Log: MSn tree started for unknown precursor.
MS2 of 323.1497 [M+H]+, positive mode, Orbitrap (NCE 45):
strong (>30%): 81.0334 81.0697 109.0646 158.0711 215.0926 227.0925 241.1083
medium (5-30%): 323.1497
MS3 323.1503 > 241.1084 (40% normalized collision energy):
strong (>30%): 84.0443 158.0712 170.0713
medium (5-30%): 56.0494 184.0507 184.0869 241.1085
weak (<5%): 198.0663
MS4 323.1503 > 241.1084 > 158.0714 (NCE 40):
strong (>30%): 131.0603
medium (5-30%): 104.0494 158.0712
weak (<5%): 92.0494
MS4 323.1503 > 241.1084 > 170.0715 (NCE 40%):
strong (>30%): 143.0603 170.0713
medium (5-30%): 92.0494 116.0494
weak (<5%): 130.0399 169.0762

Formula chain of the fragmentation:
C18H19N4O2+ -(C5H6O)-> C13H13N4O+ -(C4H5NO)-> C9H8N3+
C18H19N4O2+ -(C5H6O)-> C13H13N4O+ -(C3H5NO)-> C10H8N3+
{"formula": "C18H18N4O2", "smiles": "CC(Cc1ccco1)N1CC(O)=C(c2nc3ccccc3[nH]2)C1=N"}
